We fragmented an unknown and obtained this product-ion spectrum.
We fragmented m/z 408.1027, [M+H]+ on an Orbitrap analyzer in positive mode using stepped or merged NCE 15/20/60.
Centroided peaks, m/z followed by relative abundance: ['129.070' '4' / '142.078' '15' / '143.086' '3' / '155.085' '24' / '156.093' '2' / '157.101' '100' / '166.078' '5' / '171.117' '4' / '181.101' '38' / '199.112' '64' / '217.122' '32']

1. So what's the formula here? C20H22ClNO4S
2. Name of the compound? terutroban
3. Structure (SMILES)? Cc1ccc2c(c1CCC(=O)O)CCC(NS(=O)(=O)c1ccc(Cl)cc1)C2
